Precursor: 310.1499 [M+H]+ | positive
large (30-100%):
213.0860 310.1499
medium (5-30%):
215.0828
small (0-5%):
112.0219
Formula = C14H20FN5S
Fragments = 213.0860 C10H14FN2S+; 112.0219 C5H6NS+
Groups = secondary amine, tertiary amine, pyrrolidine, pyrazole, thiazole
Smiles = Cc1nc(CN2CC(F)CC2CNCc2cc[nH]n2)cs1
Name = {[(2S,4S)-4-fluoro-1-[(2-methyl-1,3-thiazol-4-yl)methyl]pyrrolidin-2-yl]methyl}[(1H-pyrazol-3-yl)methyl]amine
Instrument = Bruker timsTOF Pro 2
Collision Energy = 20 eV
Ccs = 165.3
